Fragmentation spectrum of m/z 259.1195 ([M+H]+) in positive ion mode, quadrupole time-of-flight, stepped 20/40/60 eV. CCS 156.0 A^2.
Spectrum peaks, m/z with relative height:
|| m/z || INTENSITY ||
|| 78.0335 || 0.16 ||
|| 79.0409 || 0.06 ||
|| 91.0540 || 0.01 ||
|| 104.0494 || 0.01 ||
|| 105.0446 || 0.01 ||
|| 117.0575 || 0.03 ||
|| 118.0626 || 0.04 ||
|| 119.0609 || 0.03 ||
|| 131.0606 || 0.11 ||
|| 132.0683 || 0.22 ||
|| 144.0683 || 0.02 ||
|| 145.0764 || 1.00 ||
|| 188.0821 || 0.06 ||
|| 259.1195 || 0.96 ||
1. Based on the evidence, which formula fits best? C13H14N4O2
2. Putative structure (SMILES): CN1CC(=O)N(CCc2cn3ccccc3n2)C1=O
